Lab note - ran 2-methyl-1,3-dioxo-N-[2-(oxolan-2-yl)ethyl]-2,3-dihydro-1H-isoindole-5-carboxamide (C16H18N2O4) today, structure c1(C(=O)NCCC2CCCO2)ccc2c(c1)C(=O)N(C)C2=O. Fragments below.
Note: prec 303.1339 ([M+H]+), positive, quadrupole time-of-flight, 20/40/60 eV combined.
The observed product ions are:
Tall (above 30% of base peak): m/z 205.062 [C10H9N2O3+] / 188.035 [C10H6NO3+] / 103.018 [C7H3O+]
Medium (5-30%): m/z 303.135 [C16H19N2O4+] / 285.125 [C16H17N2O3+] / 217.061 [C11H9N2O3+] / 160.040 [C9H6NO2+] / 81.070 [C6H9+] / 79.055 [C6H7+] / 75.023 [C6H3+]
Short (below 5%): m/z 201.066 [C11H9N2O2+] / 162.056 [C9H8NO2+] / 148.040 [C8H6NO2+] / 77.039 [C6H5+] / 74.016 [C6H2+]
